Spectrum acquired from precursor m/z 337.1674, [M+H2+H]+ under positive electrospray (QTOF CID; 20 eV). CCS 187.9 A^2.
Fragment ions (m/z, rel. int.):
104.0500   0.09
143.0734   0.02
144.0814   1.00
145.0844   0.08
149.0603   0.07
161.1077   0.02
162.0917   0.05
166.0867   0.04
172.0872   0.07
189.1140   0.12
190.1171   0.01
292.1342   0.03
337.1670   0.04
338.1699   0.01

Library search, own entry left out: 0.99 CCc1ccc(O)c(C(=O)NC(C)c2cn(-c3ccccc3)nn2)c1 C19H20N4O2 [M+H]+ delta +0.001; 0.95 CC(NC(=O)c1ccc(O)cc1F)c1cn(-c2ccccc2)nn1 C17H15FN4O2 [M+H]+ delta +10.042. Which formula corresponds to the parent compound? C16H19FN4O3. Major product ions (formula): 144.0814 C7H11FNO+. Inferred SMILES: CNCC1CC(F)CN1C(=O)Cn1c(=O)[nH]c2ccccc2c1=O.
